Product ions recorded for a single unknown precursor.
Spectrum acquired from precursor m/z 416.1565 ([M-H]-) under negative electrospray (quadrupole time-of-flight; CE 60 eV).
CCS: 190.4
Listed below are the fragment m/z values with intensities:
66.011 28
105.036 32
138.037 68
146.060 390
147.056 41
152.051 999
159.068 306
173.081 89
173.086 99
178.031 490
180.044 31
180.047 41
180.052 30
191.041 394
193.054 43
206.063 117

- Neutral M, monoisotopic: 417.1635
- Give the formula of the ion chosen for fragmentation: C20H23FN5O2S-
- What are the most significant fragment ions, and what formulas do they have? 206.063 C11H9FNO2-; 180.047 C9H7FNO2-; 178.031 C9H5FNO2-; 152.051 C8H7FNO-; 146.060 C9H8NO-
- What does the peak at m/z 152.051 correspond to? C8H7FNO-
- Which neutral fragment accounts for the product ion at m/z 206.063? C9H14N4S
- Empirical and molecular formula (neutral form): C20H24FN5O2S
- Degrees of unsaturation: 11
- What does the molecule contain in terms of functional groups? amide; methoxy; thioether; benzene ring; pyrimidine; aryl fluoride
- SMILES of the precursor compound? COc1ccc(C(C)NC(=O)CCc2c(C)nc3nc(SC)nn3c2C)cc1F
